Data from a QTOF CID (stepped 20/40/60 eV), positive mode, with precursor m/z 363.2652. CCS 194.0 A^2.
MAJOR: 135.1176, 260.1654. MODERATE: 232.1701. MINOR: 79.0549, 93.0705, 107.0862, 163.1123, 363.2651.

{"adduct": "[M+H]+", "formula": "C21H34N2O3", "name": "1-(adamantane-1-carbonyl)-N-(1-methoxybutan-2-yl)pyrrolidine-2-carboxamide", "smiles": "CCC(COC)NC(=O)C1CCCN1C(=O)C12CC3CC(CC(C3)C1)C2"}
